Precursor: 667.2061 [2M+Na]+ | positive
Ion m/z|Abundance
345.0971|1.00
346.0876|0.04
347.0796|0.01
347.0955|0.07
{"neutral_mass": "322.1075", "formula": "C12H17F3N4OS", "instrument": "Bruker timsTOF Pro 2", "collision_energy": "40 eV", "ccs": "242.9"}
